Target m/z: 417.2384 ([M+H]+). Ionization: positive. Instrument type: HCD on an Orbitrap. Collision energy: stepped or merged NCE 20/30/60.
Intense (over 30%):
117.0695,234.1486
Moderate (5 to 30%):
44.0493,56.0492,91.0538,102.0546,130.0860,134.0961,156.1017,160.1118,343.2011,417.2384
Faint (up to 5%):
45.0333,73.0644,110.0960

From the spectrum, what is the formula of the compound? C23H32N2O5
Structure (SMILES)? CCOC(=O)C(CCc1ccccc1)NC(C)C(=O)N1C(C(=O)O)CC2CCCC21
What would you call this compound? Ramipril (Altace)
